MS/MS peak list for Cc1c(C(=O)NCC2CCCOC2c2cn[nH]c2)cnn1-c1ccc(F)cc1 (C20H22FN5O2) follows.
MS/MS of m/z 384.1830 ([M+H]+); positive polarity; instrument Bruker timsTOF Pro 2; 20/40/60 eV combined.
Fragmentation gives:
{"peak_list": [[81.045, 17, "C4H5N2+"], [94.066, 10], [121.077, 25], [136.057, 18], [147.092, 10], [153.103, 54], [165.103, 23, "C9H13N2O+"], [203.062, 97, "C11H8FN2O+"], [220.088, 10, "C11H11FN3O+"], [232.088, 100, "C12H11FN3O+"]]}
